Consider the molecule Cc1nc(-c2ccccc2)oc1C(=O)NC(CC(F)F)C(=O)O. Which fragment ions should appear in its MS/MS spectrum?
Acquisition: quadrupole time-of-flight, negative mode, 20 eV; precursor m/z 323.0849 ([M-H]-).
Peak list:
mz 117.0346 abund 19
mz 158.0612 abund 100 <C10H8NO->
mz 185.0718 abund 6 <C11H9N2O->
mz 239.0828 abund 24 <C14H11N2O2->
mz 259.0890 abund 8 <C14H12FN2O2->
mz 279.0957 abund 39 <C14H13F2N2O2->
mz 283.0720 abund 5 <C15H11N2O4->
mz 323.0851 abund 58 <C15H13F2N2O4->
Collision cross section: 178.2
